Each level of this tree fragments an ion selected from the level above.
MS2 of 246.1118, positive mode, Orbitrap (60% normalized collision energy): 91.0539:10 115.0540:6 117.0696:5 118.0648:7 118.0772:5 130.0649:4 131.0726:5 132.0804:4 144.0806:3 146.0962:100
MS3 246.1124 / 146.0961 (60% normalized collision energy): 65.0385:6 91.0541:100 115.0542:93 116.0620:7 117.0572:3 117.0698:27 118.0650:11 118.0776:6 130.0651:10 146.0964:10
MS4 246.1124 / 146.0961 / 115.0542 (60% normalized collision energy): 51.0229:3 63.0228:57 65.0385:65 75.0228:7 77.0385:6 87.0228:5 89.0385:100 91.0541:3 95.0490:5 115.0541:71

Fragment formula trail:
C14H16NO3+, minus C4H4O3 gives C10H12N+, minus CH5N gives C9H7+
Q: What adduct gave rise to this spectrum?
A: [M+H]+
Q: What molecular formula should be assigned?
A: C14H15NO3
Q: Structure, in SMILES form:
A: O=C(O)C1CC(=O)N(c2ccc3c(c2)CCC3)C1
